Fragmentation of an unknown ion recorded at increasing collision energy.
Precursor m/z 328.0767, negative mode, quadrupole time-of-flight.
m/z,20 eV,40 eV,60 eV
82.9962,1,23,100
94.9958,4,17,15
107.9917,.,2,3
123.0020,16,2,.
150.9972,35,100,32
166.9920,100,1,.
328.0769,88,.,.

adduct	[M-H]-
fragments	94.9958 C5H3S-; 82.9962 C4H3S-
formula	C16H15N3O3S
smiles	CC(C)Oc1ccc(-c2nonc2NC(=O)c2cccs2)cc1
name	N-{4-[4-(propan-2-yloxy)phenyl]-1,2,5-oxadiazol-3-yl}thiophene-2-carboxamide
